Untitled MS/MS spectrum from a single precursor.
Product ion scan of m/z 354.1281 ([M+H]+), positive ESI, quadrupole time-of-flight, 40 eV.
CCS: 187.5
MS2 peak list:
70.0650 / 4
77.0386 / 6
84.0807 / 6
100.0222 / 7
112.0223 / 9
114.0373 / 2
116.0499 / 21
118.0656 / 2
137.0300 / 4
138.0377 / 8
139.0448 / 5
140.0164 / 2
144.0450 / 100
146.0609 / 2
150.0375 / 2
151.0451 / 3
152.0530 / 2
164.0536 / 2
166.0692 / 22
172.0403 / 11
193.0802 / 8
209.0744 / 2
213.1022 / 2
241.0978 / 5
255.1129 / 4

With [M+H]+ as the ion type, we get M = 354.1281 - 1.0073 = 353.1208.
Elemental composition C19H19N3O2S (+2.9 ppm, RDBE 12), picked from 81 formulas within 10 ppm.
Annotated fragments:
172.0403 C10H6NO2+, loss of C9H14N2S
166.0692 C9H12NS+, loss of C10H8N2O2
144.0450 C9H6NO+, loss of C10H14N2OS
116.0499 C8H6N+, loss of C11H14N2O2S
112.0223 C5H6NS+, loss of C14H14N2O2
Putative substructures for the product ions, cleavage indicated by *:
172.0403 *C(=O)c1cc(-c2ccccc2)no1
166.0692 *CCCCC(*)c1nc(C)cs1
144.0450 *c1cc(-c2ccccc2)no1
112.0223 *C(*)c1nc(C)cs1
Identified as 2-(4-methyl-1,3-thiazol-2-yl)-1-(3-phenyl-1,2-oxazole-5-carbonyl)piperidine (C19H19N3O2S); SMILES: Cc1csc(C2CCCCN2C(=O)c2cc(-c3ccccc3)no2)n1
A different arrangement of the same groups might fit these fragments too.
